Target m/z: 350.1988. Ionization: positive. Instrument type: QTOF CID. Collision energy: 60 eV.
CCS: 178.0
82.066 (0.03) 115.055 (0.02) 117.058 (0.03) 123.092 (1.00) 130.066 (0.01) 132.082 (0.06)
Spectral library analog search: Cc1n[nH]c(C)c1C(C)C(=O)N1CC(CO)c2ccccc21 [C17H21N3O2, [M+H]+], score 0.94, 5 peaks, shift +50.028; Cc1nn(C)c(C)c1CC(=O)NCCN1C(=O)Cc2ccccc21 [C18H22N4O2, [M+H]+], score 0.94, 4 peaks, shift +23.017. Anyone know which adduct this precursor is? [M+H]+. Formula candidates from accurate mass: C16H31NO5S (-2.2 ppm), C14H25F2N5O3 (-2.9 ppm), C20H23N5O (+3.6 ppm), C12H24F5N5O (+4.1 ppm), C11H26F3N5O4 (-6.2 ppm); 27 CHNOPSFCl formulas within 10 ppm. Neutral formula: C20H23N5O. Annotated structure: Cc1nn(C)c(C)c1CC(=O)N1CC(n2cccn2)Cc2ccccc21. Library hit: 1-[3-(1H-pyrazol-1-yl)-1,2,3,4-tetrahydroquinolin-1-yl]-2-(1,3,5-trimethyl-1H-pyrazol-4-yl)ethan-1-one.
